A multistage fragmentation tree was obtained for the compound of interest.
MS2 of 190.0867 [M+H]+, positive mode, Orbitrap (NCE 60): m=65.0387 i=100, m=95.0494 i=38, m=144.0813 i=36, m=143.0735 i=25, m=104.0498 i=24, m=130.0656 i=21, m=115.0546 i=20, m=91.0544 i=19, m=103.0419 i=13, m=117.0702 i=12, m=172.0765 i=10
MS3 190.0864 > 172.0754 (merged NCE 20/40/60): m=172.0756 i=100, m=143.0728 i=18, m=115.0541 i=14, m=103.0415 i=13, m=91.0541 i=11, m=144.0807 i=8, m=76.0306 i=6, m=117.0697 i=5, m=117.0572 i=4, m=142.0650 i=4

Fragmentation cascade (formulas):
C11H12NO2+ -(H2O)-> C11H10NO+
1. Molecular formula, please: C11H11NO2
2. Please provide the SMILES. N1(c2ccc(C(=O)O)cc2)CC=CC1
